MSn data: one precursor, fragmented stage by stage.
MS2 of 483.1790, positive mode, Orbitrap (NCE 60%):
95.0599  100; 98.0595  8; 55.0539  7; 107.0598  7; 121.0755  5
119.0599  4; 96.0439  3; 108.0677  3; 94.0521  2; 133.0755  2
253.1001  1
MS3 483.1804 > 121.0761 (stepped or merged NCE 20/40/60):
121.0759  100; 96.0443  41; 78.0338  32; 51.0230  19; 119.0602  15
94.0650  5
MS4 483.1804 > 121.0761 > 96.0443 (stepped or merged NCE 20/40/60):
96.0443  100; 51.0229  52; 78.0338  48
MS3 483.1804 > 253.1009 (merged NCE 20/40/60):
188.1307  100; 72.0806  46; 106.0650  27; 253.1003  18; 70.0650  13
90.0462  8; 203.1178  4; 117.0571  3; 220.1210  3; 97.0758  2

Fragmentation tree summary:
C23H27N6O4S+ -(C16H18N4O4S)-> C7H9N2+
Q: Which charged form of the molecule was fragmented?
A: [M+H]+
Q: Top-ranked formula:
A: C23H26N6O4S
Q: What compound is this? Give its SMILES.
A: Cc1ccc(-c2noc(C(=O)N3CCCC3)n2)cc1S(=O)(=O)N1CCN(c2ccccn2)CC1
Q: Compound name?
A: 1-{2-METHYL-5-[5-(PYRROLIDINE-1-CARBONYL)-1,2,4-OXADIAZOL-3-YL]BENZENESULFONYL}-4-(PYRIDIN-2-YL)PIPERAZINE
